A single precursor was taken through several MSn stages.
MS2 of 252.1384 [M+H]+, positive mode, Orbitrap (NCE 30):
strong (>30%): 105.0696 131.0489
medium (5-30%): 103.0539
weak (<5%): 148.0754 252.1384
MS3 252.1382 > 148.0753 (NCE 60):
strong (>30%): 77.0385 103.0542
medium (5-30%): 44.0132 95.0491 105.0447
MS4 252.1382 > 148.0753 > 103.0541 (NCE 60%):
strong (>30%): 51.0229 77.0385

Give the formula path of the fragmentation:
C17H18NO+ -(C8H8)-> C9H10NO+ -(CH3NO)-> C8H7+
1. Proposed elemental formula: C17H17NO
2. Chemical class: Phenylpropanoids and polyketides > Cinnamic acids and derivatives > Cinnamic acid amides
3. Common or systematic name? N-Phenethylcinnamamide
4. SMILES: O=C(C=Cc1ccccc1)NCCc1ccccc1
5. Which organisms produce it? Acmella radicans, Spilanthes radicans, among others
